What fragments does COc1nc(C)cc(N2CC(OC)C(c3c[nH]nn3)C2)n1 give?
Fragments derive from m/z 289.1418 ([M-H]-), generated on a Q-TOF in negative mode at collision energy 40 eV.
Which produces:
strong (>30%): 138.0677 [C6H8N3O-] 172.0511 187.0751 [C8H7N6-] 202.0968 [C11H12N3O-] 257.1151 [C12H13N6O-]
medium (5-30%): 81.0463 [C4H5N2-] 105.0471 [C6H5N2-] 106.0411 [C5H4N3-] 118.0400 [C6H4N3-] 123.0435 137.0709 [C7H9N2O-] 143.0590 148.0501 [C7H6N3O-] 148.0554 186.0652 215.0933
CCS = 176.7
